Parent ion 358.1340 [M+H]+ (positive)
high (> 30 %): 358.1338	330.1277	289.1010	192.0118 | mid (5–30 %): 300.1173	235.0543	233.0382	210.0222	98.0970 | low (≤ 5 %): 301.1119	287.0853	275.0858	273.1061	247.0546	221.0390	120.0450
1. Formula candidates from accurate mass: C11H18F3N5O5 (+2.0 ppm), C17H19N5O2S (+2.2 ppm), C15H18F3N5S (+9.0 ppm); 77 CHNOPSFCl formulas within 10 ppm
2. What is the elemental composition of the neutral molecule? C17H19N5O2S
3. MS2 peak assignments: 289.1010 C15H17N2O2S+; 275.0858 C14H15N2O2S+; 247.0546 C12H11N2O2S+; 235.0543 C11H11N2O2S+; 233.0382 C11H9N2O2S+; 221.0390 C10H9N2O2S+; 192.0118 C9H6NO2S+; 98.0970 C6H12N+
4. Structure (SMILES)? o1c(C)ccc1-c1nc(C(=O)N2CCCC(Cn3ccnn3)C2)cs1
5. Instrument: Bruker timsTOF Pro 2
6. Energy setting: 20 eV
7. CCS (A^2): 180.5
